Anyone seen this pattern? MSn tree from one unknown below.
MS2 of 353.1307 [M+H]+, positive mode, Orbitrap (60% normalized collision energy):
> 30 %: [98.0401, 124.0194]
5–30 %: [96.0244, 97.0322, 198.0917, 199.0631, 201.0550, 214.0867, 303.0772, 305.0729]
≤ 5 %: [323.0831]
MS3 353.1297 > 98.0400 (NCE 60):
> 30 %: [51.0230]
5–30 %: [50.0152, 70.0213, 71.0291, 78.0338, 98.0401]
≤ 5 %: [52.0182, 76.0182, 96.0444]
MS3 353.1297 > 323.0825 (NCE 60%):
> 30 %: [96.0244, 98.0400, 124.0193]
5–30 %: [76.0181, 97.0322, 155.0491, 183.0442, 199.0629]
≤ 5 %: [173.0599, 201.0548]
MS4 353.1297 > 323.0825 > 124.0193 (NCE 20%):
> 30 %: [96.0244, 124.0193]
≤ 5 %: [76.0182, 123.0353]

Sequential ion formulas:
C20H18FN2O3+ -(C15H13NO3)-> C5H5FN+
C20H18FN2O3+ -(C2H6)-> C18H12FN2O3+ -(C12H9NO2)-> C6H3FNO+
Elemental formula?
C20H17FN2O3
What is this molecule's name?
Synta66
Report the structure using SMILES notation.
COc1ccc(OC)c(-c2ccc(NC(=O)c3ccncc3F)cc2)c1
